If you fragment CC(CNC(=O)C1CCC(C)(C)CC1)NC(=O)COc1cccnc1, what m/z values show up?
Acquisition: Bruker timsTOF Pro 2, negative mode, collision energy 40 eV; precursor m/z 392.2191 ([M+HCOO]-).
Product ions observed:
(208.1094 100) "C10H14N3O2-"; (288.2096 99) "C17H26N3O-"; (94.0301 48) "C5H4NO-"; (155.1080 35); (93.0458 24) "C5H5N2-"; (151.0511 11) "C7H7N2O2-"; (150.1032 11) "C8H12N3-"; (154.1232 9) "C9H16NO-"; (169.1231 7); (114.0557 6) "C5H8NO2-"; (211.1814 5) "C12H23N2O-"; (231.1500 4); (194.1540 3) "C12H20NO-"
CCS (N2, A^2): 200.7
